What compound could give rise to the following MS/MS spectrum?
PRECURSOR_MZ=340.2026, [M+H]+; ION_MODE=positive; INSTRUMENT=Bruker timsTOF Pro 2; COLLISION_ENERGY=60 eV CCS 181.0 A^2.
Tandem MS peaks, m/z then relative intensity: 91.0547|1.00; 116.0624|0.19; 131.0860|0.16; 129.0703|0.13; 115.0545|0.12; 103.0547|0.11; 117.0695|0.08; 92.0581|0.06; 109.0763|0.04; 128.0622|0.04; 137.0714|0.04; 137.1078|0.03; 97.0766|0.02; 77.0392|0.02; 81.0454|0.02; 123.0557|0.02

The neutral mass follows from [M+H]+ as 340.2026 - 1.0073 = 339.1953 Da.
Searched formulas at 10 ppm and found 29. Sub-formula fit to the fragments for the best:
C17H26FN3O3 -1.5 ppm, 95%
C20H25N3O2 +1.9 ppm, 95%
C13H22FN9O +6.5 ppm, 92%
C17H29N3O2S -8.0 ppm, 95%
Rather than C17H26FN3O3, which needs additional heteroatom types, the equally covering C20H25N3O2 is selected (+1.9 ppm, RDBE 10).
Peak-by-peak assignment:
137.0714 C7H9N2O+, loss of C13H17NO
131.0860 C10H11+, loss of C10H15N3O2
129.0703 C10H9+, loss of C10H17N3O2
128.0622 C10H8+, loss of C10H18N3O2
116.0624 C9H8+, loss of C11H18N3O2
115.0545 C9H7+, loss of C11H19N3O2
109.0763 C6H9N2+, loss of C14H17NO2
103.0547 C8H7+, loss of C12H19N3O2
91.0547 C7H7+, loss of C13H19N3O2; benzyl/tropylium
The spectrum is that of rac-1-benzyl-N-[(2R,3R)-2-(1-ethyl-1H-imidazol-2-yl)oxolan-3-yl]cyclopropane-1-carboxamide, C20H25N3O2, SMILES CCn1ccnc1C1OCCC1NC(=O)C1(Cc2ccccc2)CC1.
